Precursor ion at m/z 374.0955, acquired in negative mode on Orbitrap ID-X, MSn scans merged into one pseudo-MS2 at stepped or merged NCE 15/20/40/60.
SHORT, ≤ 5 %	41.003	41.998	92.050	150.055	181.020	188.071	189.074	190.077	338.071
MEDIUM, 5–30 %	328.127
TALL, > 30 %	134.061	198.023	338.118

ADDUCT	[M+Cl]-
NEUTRAL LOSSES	ClH (hydrogen chloride) to 338.118
FORMULA	C15H21N3O4S
GROUPS	amide; sulfonamide; benzene ring
SMILES	CC(=O)Nc1ccc(S(=O)(=O)NNC(=O)C2CCCCC2)cc1
